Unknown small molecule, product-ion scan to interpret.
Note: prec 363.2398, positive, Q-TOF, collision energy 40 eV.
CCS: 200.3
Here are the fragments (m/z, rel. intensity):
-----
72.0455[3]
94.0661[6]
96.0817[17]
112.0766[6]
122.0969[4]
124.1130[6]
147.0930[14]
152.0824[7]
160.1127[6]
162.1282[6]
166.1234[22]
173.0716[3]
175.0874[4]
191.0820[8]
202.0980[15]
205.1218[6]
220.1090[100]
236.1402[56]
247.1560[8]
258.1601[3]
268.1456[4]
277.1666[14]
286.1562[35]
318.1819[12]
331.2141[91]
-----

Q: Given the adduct [M+H]+, what is the neutral mass? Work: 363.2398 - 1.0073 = 362.2325 Da.
23 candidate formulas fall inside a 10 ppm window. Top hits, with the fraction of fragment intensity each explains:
C12H30N10OS +0.1 ppm, 36%
C19H30N4O3 +2.0 ppm, 79%
C19H38O2S2 +3.3 ppm, 25%
C14H31ClN8O +4.4 ppm, 61%
C19H30N4O3 was retained as the molecular formula: +2.0 ppm, RDBE 7, best fragment agreement.
Candidate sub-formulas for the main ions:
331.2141 C18H27N4O2+, loss of methanol (CH4O)
286.1562 C16H20N3O2+, loss of C3H11NO
236.1402 C12H18N3O2+, loss of C7H13NO
220.1090 C11H14N3O2+, loss of C8H17NO
166.1234 C10H16NO+, loss of C9H15N3O2
Assign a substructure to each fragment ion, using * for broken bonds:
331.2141 *C(CN1CCC2(CC1)Cn1nc(C(=O)N(C)C)cc1CO2)C1CC1
286.1562 *C(=O)c1cc2n(n1)CC1(CCN(CC(*)C3CC3)CC1)OC2
ID: COC(CN1CCC2(CC1)Cn1nc(C(=O)N(C)C)cc1CO2)C1CC1  FORMULA: C19H30N4O3
